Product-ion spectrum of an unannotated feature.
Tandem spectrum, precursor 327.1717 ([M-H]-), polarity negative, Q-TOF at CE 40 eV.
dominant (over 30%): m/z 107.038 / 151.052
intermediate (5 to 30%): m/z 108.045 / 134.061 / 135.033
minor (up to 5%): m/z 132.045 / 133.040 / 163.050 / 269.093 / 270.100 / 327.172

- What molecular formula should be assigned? C19H24N2O3
- Proposed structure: c1(CNC(=O)c2c[nH]c(C)cc2=O)ccc(C)cc1OC(C)CC
